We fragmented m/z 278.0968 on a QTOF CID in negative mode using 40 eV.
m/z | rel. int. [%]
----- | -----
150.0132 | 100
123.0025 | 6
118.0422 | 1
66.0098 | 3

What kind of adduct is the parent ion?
[M-H]-
Neutral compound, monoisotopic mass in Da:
279.1041
Candidate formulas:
C13H17N3O2S (-0.3 ppm), C11H11F2N7 (-1.2 ppm), C10H15F6NO (-6.1 ppm); 25 CHNOPSFCl formulas within 10 ppm
Which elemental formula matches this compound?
C13H17N3O2S
Q: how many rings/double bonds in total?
7
What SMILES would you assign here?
CCC(CC)(CNc1ncnc2ccsc12)C(=O)O
